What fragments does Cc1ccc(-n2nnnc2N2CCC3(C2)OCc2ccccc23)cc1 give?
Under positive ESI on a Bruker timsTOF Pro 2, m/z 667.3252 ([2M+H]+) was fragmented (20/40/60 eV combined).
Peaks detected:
131.086;64
146.072;70
160.087;165
260.119;54
288.151;157
291.150;75
306.161;284
334.167;999
Collision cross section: 265.0
